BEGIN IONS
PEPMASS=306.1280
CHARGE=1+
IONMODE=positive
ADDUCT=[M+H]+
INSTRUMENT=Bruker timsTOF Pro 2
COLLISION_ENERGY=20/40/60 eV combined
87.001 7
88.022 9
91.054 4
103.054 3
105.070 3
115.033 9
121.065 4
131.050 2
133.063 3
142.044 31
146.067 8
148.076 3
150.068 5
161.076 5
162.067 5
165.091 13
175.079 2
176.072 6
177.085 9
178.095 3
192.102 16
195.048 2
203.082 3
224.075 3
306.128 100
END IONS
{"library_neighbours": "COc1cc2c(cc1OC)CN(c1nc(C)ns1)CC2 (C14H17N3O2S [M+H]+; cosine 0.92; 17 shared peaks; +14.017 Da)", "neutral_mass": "305.1198", "candidate_formulas": "C12H20FN3O3S (-0.7 ppm), C15H19N3O2S (+3.0 ppm), C12H18ClF2N5 (-3.8 ppm), C10H20ClN7S (+5.8 ppm), C8H19F3N5O2P (-7.0 ppm); 41 CHNOPSFCl formulas within 10 ppm", "formula": "C15H19N3O2S", "smiles": "CCc1nsc(N2CCc3cc(OC)c(OC)cc3C2)n1"}
